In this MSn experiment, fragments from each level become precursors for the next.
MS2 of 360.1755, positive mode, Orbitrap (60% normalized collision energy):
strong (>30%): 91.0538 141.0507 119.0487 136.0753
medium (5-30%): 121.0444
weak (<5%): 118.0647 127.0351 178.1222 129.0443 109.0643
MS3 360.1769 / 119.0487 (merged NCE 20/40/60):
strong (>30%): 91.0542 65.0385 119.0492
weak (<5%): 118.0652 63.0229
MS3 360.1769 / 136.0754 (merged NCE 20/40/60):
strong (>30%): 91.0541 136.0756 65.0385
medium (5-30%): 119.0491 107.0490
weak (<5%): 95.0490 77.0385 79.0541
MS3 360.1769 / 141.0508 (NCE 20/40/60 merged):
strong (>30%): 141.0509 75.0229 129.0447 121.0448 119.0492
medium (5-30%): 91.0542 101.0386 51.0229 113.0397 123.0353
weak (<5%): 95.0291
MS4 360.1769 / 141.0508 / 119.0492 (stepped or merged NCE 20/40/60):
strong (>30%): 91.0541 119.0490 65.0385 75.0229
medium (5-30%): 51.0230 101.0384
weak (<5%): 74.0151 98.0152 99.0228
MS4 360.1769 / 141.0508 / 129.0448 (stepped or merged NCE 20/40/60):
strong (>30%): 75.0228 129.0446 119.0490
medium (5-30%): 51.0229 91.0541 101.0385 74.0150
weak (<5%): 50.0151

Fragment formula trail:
C21H24F2NO2+, minus C13H17F2NO gives C8H7O+
C21H24F2NO2+, minus C13H14F2O gives C8H10NO+
C21H24F2NO2+, minus C13H17NO2 gives C8H7F2+
Give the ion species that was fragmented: [M+H-H2O]+
Suggest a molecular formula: C21H25F2NO3
Inferred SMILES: c1cc(OC(C)C)ccc1C(O)CNC(=O)CC(C)c1ccc(F)cc1F
